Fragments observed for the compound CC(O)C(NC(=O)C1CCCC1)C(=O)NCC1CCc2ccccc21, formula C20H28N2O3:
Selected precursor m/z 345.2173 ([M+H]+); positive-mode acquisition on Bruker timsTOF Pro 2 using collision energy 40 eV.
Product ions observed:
69.0709, 5 C5H9+; 74.0599, 14 C3H8NO+; 91.0541, 4 C7H7+; 97.0645, 12 C6H9O+; 116.0629, 2 C9H8+;
129.0707, 5 C10H9+; 131.0859, 100 C10H11+; 148.1116, 4 C10H14N+; 152.1061, 3 C9H14NO+; 170.1178, 5 C9H16NO2+;
174.1279, 4 C12H16N+; 327.2055, 2 C20H27N2O2+
Collision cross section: 260.5
